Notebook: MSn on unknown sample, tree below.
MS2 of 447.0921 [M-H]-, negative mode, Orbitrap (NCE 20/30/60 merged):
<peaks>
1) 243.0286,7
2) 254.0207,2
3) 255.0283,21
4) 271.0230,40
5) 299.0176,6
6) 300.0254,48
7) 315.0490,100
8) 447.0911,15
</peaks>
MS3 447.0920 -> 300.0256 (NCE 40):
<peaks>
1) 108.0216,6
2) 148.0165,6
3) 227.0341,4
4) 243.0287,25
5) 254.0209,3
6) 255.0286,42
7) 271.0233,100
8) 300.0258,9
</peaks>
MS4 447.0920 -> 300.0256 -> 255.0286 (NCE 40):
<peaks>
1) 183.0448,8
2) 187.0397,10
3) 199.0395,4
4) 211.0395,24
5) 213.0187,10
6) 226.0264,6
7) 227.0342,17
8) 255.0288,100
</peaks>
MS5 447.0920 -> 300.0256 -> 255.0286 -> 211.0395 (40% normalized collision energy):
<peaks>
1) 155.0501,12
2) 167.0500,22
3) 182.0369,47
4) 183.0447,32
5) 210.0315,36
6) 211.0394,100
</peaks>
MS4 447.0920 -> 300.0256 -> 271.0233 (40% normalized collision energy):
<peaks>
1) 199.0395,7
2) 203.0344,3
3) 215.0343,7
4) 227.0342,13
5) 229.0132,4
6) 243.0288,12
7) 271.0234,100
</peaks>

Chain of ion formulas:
C21H19O11- -(C6H11O4)-> C15H8O7- -(CHO2)-> C14H7O5- -(CO2)-> C13H7O3-
C21H19O11- -(C6H11O4)-> C15H8O7- -(CHO)-> C14H7O6-
What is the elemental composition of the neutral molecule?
C21H20O11
From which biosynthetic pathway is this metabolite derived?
Shikimates and Phenylpropanoids; Flavonoids; Flavonols
What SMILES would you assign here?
COc1c(-c2ccc(O)c(OC3OCC(O)C(O)C3O)c2)oc2cc(O)cc(O)c2c1=O
Compound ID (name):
Quercetin 3-methyl ether 3'-xyloside
Source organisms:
Nymphaea alba, Dacrycarpus dacrydioides
